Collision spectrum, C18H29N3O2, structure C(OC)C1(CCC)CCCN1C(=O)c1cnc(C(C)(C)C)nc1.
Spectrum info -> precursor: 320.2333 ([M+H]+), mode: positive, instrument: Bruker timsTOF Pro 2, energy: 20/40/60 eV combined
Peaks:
strong (>30%): 320.2348
medium (5-30%): 82.0293 109.1007 111.0921 135.0922 156.1388 163.0872 165.1025 288.2076
weak (<5%): 84.0813 108.0814 113.0966 121.0767 124.1125
Collision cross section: 186.1
